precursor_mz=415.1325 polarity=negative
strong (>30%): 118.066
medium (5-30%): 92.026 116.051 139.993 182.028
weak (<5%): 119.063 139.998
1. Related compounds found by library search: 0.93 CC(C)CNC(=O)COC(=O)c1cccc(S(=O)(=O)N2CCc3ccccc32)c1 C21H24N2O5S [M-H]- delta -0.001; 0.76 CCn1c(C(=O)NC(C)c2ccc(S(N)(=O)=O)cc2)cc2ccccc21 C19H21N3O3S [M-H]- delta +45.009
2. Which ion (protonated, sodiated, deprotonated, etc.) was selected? [M-H]-
3. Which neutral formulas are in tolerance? C15H22F5N4O2P (-0.7 ppm), C21H24N2O5S (-2.0 ppm), C19H21ClN6O3 (+8.2 ppm), C21H31Cl2O2P (-9.8 ppm); 194 CHNOPSFCl formulas within 10 ppm
4. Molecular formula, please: C21H24N2O5S
5. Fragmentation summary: 182.028 C8H8NO2S-; 139.993 C6H4O2S-; 118.066 C8H8N-; 116.051 C8H6N-; 92.026 C6H4O-
6. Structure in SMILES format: C1Cc2ccccc2N1S(=O)(=O)c1cccc(C(=O)OCC(=O)NC(C)(C)C)c1
7. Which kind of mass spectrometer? Bruker timsTOF Pro 2
8. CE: 60 eV
9. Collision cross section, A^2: 193.0
